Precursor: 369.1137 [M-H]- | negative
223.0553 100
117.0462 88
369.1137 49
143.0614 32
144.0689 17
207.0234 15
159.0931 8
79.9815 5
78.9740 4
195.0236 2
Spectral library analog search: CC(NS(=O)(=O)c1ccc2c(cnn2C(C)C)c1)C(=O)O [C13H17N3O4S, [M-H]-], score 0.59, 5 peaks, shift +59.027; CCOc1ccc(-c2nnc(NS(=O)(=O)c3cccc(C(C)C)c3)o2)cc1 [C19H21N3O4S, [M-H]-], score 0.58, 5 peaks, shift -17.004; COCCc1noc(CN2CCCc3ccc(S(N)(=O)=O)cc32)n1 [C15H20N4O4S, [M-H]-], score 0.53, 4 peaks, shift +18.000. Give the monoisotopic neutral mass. 370.1212. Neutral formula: C17H18N6O2S. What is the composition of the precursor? C17H17N6O2S-. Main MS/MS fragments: 223.0553 C10H11N2O2S-; 207.0234 C9H7N2O2S-; 79.9815 H2NO2S-; 78.9740 HNO2S-. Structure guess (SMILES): n1nnn(-c2ccccc2)c1CN1c2ccc(S(N)(=O)=O)cc2CC1C. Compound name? 2-methyl-1-[(1-phenyl-1H-1,2,3,4-tetrazol-5-yl)methyl]-2,3-dihydro-1H-indole-5-sulfonamide. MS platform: Bruker timsTOF Pro 2. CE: stepped 20/40/60 eV. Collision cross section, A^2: 181.1.
